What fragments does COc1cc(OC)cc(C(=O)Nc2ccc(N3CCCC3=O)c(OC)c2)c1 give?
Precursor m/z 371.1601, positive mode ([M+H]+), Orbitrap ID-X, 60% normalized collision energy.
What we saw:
mz,intensity,formula
165.0543,100,C9H9O3+
155.0699,59,
122.0358,24,C7H6O2+
137.0593,12,C8H9O2+
125.0593,9,C7H9O2+
69.0331,6,C4H5O+
109.0644,5,C7H9O+
135.0549,4,C7H7N2O+
95.0487,4,C6H7O+
151.0386,4,C8H7O3+
124.0515,4,C7H8O2+
79.0538,3,C6H7+
77.0382,3,C6H5+
300.1112,3,C16H16N2O4+
139.0751,3,C8H11O2+
205.0969,2,C11H13N2O2+
